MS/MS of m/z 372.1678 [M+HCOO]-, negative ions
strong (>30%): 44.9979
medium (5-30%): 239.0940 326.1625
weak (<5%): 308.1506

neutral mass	327.1695
formula	C17H21N5O2
fragments	326.1625 C17H20N5O2-
neutral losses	CH2O2 (formic acid from the adduct) to 326.1625
smiles	n1c(-c2cccc(C)c2)nc2nc(C)cc(N(CCO)CCO)n12
name	2-[(2-HYDROXYETHYL)[5-METHYL-2-(3-METHYLPHENYL)-[1,2,4]TRIAZOLO[1,5-A]PYRIMIDIN-7-YL]AMINO]ETHAN-1-OL
instrument	Orbitrap ID-X
collision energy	20% (normalized)
